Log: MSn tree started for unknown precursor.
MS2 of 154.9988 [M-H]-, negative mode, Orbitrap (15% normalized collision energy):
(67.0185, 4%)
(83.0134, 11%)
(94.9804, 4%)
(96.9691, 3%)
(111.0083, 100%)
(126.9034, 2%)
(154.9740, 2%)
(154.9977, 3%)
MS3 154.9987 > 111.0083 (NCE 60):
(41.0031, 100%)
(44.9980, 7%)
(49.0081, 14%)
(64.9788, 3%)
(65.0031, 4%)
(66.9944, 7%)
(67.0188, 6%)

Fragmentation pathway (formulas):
C6H3O5- -(CO2)-> C5H3O3-
- What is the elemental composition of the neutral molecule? C6H4O5
- Which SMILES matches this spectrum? O=C(O)c1ccc(C(=O)O)o1
- Which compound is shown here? 2,5-Furandicarboxylic acid
